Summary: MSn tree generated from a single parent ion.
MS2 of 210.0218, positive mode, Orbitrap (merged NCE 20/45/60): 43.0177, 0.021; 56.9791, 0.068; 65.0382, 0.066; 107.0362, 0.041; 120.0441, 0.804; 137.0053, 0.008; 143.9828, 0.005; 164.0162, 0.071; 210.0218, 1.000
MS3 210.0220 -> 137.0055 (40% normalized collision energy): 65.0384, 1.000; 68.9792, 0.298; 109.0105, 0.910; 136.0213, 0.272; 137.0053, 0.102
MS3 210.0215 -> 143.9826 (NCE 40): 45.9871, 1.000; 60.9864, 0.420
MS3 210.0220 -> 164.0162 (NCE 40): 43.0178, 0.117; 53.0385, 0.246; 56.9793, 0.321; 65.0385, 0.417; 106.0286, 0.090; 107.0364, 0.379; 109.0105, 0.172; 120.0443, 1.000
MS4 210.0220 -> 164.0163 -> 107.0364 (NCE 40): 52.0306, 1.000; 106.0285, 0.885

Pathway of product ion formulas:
C9H8NO3S+ -(CH2O2)-> C8H6NOS+
1. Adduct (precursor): [M+H]+
2. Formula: C9H7NO3S
3. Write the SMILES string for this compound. Cc1ccc(-c2nc(C(=O)O)cs2)o1
